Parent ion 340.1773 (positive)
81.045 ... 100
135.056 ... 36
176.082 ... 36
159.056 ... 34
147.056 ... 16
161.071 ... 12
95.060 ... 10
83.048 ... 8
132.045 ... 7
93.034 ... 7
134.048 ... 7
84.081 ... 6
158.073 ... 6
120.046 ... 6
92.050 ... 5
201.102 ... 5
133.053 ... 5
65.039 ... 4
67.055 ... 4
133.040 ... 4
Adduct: [M+H]+
Neutral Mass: 339.1695
Formula: C18H21N5O2
Smiles: CC1CC(NC(=O)CCc2cn[nH]c2)CN1c1nc2ccccc2o1
Name: N-[1-(1,3-benzoxazol-2-yl)-5-methylpyrrolidin-3-yl]-3-(1H-pyrazol-4-yl)propanamide
Instrument: Bruker timsTOF Pro 2
Collision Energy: 60 eV
Ccs: 175.2
